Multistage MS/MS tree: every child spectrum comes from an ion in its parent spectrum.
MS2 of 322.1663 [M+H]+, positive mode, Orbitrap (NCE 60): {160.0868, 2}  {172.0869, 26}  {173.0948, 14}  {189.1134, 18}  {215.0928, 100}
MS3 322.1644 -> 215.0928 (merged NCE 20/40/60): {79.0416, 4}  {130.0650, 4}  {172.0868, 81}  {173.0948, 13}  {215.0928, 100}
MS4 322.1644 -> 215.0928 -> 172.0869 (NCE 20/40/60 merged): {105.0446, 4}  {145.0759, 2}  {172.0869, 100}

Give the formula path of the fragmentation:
C18H20N5O+ -(C7H9N)-> C11H11N4O+ -(CHNO)-> C10H10N3+
Formula	C18H19N5O
Smiles	Cc1ccccc1NC(=O)NCc1cc(-c2ccncc2)nn1C
